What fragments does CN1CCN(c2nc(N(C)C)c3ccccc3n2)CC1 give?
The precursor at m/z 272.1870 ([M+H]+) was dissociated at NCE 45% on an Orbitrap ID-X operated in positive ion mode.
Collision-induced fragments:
42.034 <3> <C2H4N+>; 84.081 <17> <C5H10N+>; 143.060 <2> <C9H7N2+>; 172.087 <9> <C10H10N3+>; 189.114 <5> <C10H13N4+>
199.098 <3> <C11H11N4+>; 201.114 <4> <C11H13N4+>; 215.129 <100> <C12H15N4+>; 241.145 <4> <C14H17N4+>
